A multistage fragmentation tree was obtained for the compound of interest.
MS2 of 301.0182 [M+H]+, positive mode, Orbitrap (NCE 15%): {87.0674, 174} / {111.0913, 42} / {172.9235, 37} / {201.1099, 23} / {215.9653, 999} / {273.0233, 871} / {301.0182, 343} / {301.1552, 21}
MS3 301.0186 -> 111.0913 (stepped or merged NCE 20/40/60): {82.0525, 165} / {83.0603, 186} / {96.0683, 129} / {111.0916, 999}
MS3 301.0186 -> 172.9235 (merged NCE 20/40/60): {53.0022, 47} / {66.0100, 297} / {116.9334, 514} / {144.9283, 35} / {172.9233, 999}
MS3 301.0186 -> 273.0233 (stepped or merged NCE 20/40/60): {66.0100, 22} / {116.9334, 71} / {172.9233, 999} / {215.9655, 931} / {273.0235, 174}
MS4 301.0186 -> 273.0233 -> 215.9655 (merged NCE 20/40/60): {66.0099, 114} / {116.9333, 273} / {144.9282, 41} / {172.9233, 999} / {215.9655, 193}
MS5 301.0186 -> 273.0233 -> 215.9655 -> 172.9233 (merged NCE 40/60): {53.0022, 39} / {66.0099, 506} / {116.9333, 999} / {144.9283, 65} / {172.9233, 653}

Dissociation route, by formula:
C11H14BrN2O3+ -(C5H3BrO3)-> C6H11N2+
C11H14BrN2O3+ -(C6H12N2O)-> C5H2BrO2+
C11H14BrN2O3+ -(CO)-> C10H14BrN2O2+ -(C3H7N)-> C7H7BrNO2+ -(C2H5N)-> C5H2BrO2+
Formula:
C11H13BrN2O3
Resolved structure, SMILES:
c1cc(Br)oc1C(=O)N1CCNC(=O)C1CC
